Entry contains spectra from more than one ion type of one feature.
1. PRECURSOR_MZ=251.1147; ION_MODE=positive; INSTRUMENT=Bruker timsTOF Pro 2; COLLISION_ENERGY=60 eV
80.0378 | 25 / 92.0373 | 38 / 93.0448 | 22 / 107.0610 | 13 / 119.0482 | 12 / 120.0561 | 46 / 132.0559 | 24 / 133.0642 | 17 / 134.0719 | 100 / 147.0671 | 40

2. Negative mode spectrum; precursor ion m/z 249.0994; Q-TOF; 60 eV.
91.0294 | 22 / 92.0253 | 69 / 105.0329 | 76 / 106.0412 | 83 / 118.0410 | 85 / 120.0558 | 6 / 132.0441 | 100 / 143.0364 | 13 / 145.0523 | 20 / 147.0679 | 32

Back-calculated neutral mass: 250.1074 from 251.1147 as [M+H]+; 250.1067 from 249.0994 as [M-H]-.
From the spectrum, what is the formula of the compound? C11H14N4O3
Fragmentation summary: from the [M-H]- precursor, 147.0679 C7H7N4-; 145.0523 C7H5N4-; 143.0364 C7H3N4-; 120.0558 C6H6N3-; 118.0410 C6H4N3-
Canonical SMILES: Cc1cc2c(NCC(C)(O)C(=O)O)nccn2n1
